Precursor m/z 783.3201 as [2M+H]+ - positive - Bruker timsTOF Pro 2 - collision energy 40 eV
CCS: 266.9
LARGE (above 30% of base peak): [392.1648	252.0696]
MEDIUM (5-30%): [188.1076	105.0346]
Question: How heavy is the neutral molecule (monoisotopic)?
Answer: 391.1566
Question: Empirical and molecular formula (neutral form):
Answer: C19H25N3O4S
Question: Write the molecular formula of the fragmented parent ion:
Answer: C38H51N6O8S2+
Question: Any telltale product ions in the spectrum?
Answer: 105.0346 = benzoyl
Question: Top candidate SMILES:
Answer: CC(C)c1cc(CNS(=O)(=O)C2CCCN(C(=O)c3ccccc3)C2)on1
Question: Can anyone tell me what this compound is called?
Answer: 1-benzoyl-N-{[3-(propan-2-yl)-1,2-oxazol-5-yl]methyl}piperidine-3-sulfonamide
